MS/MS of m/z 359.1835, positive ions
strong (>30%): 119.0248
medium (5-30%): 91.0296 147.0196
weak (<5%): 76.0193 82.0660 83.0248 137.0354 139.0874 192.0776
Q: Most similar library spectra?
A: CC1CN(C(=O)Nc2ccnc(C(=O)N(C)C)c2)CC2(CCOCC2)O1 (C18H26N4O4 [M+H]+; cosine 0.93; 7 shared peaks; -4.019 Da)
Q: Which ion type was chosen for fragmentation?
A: [M+H]+
Q: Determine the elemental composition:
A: C17H22N6O3
Q: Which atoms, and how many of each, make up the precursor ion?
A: C17H23N6O3+
Q: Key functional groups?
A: amide; urea; pyridine; piperidine
Q: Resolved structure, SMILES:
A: O=C(c1cc(NC(=O)N2CCCC(c3nc(C)no3)C2)ccn1)N(C)C
Q: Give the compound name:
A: N,N-dimethyl-4-{[3-(3-methyl-1,2,4-oxadiazol-5-yl)piperidine-1-carbonyl]amino}pyridine-2-carboxamide
Q: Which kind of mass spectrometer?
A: Bruker timsTOF Pro 2
Q: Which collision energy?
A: 60 eV
Q: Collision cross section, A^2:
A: 186.2
